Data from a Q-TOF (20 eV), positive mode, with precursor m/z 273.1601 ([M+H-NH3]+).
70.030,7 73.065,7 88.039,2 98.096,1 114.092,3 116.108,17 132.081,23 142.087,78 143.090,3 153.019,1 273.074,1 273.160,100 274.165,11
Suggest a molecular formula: C16H23N3O2. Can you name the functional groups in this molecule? primary amine; urea; benzene ring; morpholine. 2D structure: CC1(C)CN(C(=O)NC2Cc3ccccc3C2N)CCO1. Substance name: N-[(1R,2R)-1-amino-2,3-dihydro-1H-inden-2-yl]-2,2-dimethylmorpholine-4-carboxamide.
